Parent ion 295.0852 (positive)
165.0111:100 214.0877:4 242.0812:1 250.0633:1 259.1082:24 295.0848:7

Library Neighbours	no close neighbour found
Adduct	[M+H]+
Formula	C14H15ClN2O3
Smiles	NC(=O)C1CC(O)CN1Cc1c(Cl)oc2ccccc12
Name	(2S,4R)-1-[(2-chloro-1-benzofuran-3-yl)methyl]-4-hydroxypyrrolidine-2-carboxamide
Instrument	Bruker timsTOF Pro 2
Collision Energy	20 eV
Ccs	161.9
